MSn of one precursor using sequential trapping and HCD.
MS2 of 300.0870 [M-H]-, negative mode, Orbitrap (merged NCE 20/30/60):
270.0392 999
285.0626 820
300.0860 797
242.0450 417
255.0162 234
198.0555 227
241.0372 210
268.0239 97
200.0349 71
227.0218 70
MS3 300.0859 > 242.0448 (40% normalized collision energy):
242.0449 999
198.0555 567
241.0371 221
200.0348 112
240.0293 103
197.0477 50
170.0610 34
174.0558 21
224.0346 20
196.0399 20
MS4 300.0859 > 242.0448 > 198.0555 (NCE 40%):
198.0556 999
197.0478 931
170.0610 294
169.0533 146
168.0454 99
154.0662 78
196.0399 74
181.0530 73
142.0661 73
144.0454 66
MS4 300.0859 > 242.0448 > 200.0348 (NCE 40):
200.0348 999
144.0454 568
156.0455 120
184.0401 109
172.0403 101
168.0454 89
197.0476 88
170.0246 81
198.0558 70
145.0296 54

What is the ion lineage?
C16H14NO5- -(C3H6O)-> C13H8NO4- -(CO2)-> C12H8NO2-
C16H14NO5- -(C3H6O)-> C13H8NO4- -(C2H2O)-> C11H6NO3-
{"formula": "C16H15NO5", "class": "Quinolines and derivatives / Benzoquinolines", "smiles": "COc1cc2c(c(O)c1OC)c(=O)c1cccc(O)c1n2C", "name": "1,5-dihydroxy-2,3-dimethoxy-10-methyl-9-acridone"}
